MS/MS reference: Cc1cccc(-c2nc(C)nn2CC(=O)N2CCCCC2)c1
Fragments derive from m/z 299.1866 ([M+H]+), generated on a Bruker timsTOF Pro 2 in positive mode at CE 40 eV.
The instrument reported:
strong (>30%): [84.082, 98.097, 299.188]
medium (5-30%): [214.098, 126.092, 145.077, 118.066]
weak (<5%): [186.103, 70.067]
CCS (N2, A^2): 177.3
